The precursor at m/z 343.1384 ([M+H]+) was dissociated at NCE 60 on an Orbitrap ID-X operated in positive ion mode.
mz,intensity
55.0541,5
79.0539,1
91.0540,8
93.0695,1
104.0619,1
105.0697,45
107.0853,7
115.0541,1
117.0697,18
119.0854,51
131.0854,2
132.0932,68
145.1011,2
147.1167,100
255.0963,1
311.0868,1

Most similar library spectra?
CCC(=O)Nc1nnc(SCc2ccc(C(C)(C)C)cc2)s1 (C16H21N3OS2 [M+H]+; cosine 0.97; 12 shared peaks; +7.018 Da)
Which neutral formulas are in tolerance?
C18H19FN4S (-0.9 ppm), C13H23FO9 (-4.3 ppm), C15H26ClF2O2P (-4.6 ppm); 36 CHNOPSFCl formulas within 5 ppm
Molecular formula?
C18H19FN4S
Main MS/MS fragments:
147.1167 C11H15+, 119.0854 C9H11+, 117.0697 C9H9+, 91.0540 C7H7+, 55.0541 C4H7+
RDBE:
11
Deduced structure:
c1(-n2nnnc2SCc2ccc(C(C)(C)C)cc2)ccccc1F
